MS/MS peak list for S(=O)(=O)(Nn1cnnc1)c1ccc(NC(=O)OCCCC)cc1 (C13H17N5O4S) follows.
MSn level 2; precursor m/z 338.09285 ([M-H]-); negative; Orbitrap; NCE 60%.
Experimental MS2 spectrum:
Intense [>30%]: [68.02510 92.05030 156.01236 181.99161 264.01978]
Moderate [5-30%]: [118.02965 192.10281 238.04051]
